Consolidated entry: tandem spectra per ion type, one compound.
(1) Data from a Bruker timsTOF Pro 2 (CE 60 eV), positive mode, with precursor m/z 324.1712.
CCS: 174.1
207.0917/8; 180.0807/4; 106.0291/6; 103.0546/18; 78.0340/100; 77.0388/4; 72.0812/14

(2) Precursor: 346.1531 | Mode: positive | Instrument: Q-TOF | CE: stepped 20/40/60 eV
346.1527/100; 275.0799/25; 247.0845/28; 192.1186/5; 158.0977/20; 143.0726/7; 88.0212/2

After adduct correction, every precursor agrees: 323.1639 from 324.1712 as [M+H]+, 323.1639 from 346.1531 as [M+Na]+.
- So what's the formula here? C19H21N3O2
- What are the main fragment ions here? from the [M+Na]+ precursor, 275.0799 C15H12N2NaO2+; 247.0845 C14H12N2NaO+; 158.0977 C11H12N+; 143.0726 C10H9N+
- Which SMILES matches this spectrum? O=C(NC(Cc1ccccc1)C(=O)N1CCCC1)c1ccccn1
- Best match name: N-[1-oxo-3-phenyl-1-(pyrrolidin-1-yl)propan-2-yl]pyridine-2-carboxamide
